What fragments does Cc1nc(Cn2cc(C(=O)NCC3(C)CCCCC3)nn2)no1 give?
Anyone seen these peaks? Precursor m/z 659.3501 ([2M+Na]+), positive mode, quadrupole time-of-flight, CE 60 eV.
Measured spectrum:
strong (>30%): 341.171
medium (5-30%): 120.030 188.044 201.101 216.124 285.169 313.164
weak (<5%): 107.022 119.022 148.110
Collision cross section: 277.6
